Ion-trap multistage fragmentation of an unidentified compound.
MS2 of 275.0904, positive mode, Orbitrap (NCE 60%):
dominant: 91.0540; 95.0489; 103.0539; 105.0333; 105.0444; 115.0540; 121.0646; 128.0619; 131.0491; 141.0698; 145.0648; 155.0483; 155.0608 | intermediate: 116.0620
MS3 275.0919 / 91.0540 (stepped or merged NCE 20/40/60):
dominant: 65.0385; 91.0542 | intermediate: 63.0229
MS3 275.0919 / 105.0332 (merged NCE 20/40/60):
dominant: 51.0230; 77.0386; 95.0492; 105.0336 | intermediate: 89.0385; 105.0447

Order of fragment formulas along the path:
C15H15O5+, minus C8H8O5 gives C7H7+
C15H15O5+, minus C8H10O4 gives C7H5O+
Which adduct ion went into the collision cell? [M+H]+. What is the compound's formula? C15H14O5. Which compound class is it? Organoheterocyclic compounds > Dihydrofurans > Furanones. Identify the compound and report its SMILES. COC1=CC(=O)OC1=C(OC)C1OC1c1ccccc1. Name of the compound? 4-methoxy-5-[methoxy-[(2R,3S)-3-phenyloxiran-2-yl]methylidene]furan-2-one.
